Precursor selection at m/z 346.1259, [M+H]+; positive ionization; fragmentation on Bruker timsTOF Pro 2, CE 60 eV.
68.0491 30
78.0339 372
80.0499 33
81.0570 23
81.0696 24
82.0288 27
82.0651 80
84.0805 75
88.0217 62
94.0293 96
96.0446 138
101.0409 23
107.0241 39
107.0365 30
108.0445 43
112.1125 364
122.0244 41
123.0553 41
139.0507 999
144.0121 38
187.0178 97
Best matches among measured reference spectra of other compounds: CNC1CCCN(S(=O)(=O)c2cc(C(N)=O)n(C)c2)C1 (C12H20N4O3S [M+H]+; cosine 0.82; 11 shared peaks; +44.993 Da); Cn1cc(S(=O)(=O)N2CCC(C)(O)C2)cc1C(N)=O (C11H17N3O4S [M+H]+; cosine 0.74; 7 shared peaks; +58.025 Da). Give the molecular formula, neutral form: C14H23N3O3S2. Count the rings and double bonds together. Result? 5. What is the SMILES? C1(CC)(CC)CN(S(=O)(=O)c2cc(C(N)=O)n(C)c2)CCS1.
